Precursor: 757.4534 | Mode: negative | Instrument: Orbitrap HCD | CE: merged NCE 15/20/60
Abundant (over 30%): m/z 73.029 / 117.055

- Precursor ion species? [M+HCOO]-
- Provide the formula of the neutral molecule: C42H64O9
- Main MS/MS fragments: 117.055 C5H9O3-; 73.029 C3H5O2-
- Neutral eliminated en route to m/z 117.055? C38H56O8
- Annotated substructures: ester; ketone; alcohol
- Compound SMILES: CC=C(C)C(=O)OC1C=C2C3C(C)C(C)C(OC(=O)C(C)C(C)O)CC3(C)CCC2(C)C2(C)CC(OC(C)=O)C3C(C)(C)C(O)C(=O)CC3(C)C12
